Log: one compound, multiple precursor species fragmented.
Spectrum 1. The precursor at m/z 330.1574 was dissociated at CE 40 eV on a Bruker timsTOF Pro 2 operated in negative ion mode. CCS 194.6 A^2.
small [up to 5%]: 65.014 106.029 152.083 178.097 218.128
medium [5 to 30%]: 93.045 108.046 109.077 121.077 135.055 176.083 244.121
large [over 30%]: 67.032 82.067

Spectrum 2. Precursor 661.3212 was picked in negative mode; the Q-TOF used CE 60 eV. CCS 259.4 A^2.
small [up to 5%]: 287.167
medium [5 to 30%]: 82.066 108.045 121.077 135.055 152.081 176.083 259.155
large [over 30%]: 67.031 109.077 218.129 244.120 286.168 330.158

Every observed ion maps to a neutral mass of 331.1647 from 330.1574 as [M-H]-; 331.1642 from 661.3212 as [2M-H]-.
Which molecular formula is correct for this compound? C16H21N5O3. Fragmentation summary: from the [M-H]- precursor, 244.121 C12H14N5O-, 176.083 C9H10N3O-, 109.077 C6H9N2-, 82.067 C5H8N-, 67.032 C3H3N2-. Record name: 1-[1-(1-propyl-1H-pyrazole-5-carbonyl)piperidin-4-yl]-1H-pyrazole-4-carboxylic acid. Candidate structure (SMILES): CCCn1nccc1C(=O)N1CCC(n2cc(C(=O)O)cn2)CC1.
